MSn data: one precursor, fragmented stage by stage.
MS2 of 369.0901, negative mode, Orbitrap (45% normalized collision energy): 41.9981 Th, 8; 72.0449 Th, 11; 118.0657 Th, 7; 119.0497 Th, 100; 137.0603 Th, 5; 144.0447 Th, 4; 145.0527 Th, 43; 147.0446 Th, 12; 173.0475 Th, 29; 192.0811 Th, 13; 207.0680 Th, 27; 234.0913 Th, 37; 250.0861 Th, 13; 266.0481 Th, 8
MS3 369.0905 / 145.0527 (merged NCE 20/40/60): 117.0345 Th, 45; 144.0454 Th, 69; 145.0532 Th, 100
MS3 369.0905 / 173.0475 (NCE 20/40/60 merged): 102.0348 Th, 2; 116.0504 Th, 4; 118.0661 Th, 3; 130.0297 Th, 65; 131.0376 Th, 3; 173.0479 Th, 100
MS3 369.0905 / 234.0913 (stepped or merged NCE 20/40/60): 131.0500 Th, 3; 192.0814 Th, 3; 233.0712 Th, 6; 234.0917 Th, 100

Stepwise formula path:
C19H17N2O4S-, minus C10H10NO3S gives C9H7NO-
C19H17N2O4S-, minus C3H5NO3S gives C16H12NO-
adduct: [M-H]-
formula: C19H18N2O4S
name: Parecoxib
smiles: CCC(=O)NS(=O)(=O)c1ccc(-c2c(-c3ccccc3)noc2C)cc1
